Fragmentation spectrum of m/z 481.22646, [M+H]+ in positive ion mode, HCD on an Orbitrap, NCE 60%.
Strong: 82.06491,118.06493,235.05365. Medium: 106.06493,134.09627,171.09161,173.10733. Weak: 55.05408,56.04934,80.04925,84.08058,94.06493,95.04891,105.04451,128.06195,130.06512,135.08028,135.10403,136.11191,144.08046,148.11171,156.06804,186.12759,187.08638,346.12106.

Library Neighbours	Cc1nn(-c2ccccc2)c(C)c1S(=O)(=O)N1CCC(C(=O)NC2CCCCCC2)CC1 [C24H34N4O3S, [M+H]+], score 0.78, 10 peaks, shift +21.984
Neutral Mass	480.2195
Formula	C26H32N4O3S
Precursor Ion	C26H33N4O3S+
Fragments	235.05365 C11H11N2O2S+; 173.10733 C11H13N2+; 171.09161 C11H11N2+; 134.09627 C9H12N+; 118.06493 C8H8N+; 95.04891 C6H7O+; 94.06493 C6H8N+; 82.06491 C5H8N+
Smiles	S(=O)(=O)(c1c(C)nn(-c2ccccc2)c1C)N1CCC(C(=O)Nc2c(C)cc(C)cc2C)CC1
Name	1-[(3,5-DIMETHYL-1-PHENYL-1H-PYRAZOL-4-YL)SULFONYL]-N-(2,4,6-TRIMETHYLPHENYL)PIPERIDINE-4-CARBOXAMIDE
